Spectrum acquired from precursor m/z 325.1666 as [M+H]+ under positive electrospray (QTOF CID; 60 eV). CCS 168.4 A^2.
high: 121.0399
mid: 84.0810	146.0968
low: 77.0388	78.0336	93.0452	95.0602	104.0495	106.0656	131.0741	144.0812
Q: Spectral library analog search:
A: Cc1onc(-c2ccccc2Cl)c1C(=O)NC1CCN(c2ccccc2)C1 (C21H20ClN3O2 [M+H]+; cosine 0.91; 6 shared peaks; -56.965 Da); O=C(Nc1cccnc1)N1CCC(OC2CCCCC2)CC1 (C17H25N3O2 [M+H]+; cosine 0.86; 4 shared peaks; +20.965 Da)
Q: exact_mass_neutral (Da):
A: 324.1586
Q: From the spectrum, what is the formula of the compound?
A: C18H20N4O2
Q: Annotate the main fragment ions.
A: 146.0968 C10H12N+; 121.0399 C6H5N2O+; 104.0495 C7H6N+; 93.0452 C5H5N2+; 84.0810 C5H10N+
Q: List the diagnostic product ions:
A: 84.0810 = tetrahydropyridinium (piperidine type); 77.0388 = phenyl
Q: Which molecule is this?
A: 3-methyl-3-(2-oxo-1-phenylpiperidin-3-yl)-1-(pyridin-4-yl)urea
Q: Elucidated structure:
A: C1(N(C)C(=O)Nc2ccncc2)CCCN(c2ccccc2)C1=O
